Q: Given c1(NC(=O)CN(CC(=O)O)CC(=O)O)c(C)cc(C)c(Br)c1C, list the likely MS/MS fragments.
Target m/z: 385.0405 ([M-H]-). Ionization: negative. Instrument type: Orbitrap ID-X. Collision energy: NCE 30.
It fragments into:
59.0133 ; intensité 5 = C2H3O2- | 78.9183 ; intensité 41 = Br- | 86.0242 ; intensité 3 = C3H4NO2- | 100.0397 ; intensité 18 = C4H6NO2- | 112.0033 ; intensité 4 = C4H2NO3- | 128.0346 ; intensité 7 = C5H6NO3- | 172.0242 ; intensité 4 = C6H6NO5- | 212.0070 ; intensité 18 = C9H11BrN- | 279.0491 ; intensité 21 = C13H16BrN2- | 281.0283 ; intensité 10 = C12H14BrN2O- | 295.0440 ; intensité 17 = C13H16BrN2O- | 297.0596 ; intensité 100 = C13H18BrN2O- | 307.0076 ; intensité 92 = C13H12BrN2O2- | 341.0494 ; intensité 18 = C14H18BrN2O3- | 367.0286 ; intensité 25 = C15H16BrN2O4- | 385.0390 ; intensité 4 = C15H18BrN2O5-
